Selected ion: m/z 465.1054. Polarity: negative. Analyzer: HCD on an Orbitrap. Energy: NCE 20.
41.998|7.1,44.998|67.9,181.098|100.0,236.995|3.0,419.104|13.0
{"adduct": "[M+HCOO]-", "neutral_mass": "420.1075", "formula": "C21H22ClFN2O2S", "diagnostic_ions": "41.998 = cyanate", "smiles": "CC(=O)NC1CCC(NC(=O)c2c(F)cccc2Sc2ccc(Cl)cc2)CC1"}
